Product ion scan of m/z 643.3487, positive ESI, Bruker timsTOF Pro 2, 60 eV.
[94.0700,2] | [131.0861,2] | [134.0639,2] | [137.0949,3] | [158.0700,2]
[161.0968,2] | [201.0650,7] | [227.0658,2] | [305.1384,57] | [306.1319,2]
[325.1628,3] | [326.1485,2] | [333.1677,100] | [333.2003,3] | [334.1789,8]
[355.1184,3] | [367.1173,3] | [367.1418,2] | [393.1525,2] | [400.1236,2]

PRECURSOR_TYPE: [2M+Na]+
What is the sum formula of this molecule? C18H22N4O
Annotated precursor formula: C36H44N8NaO2+
Calculate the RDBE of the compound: 10
Enter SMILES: O=C(NCCc1nncn1C1CC1)C1(c2ccccc2)CCC1
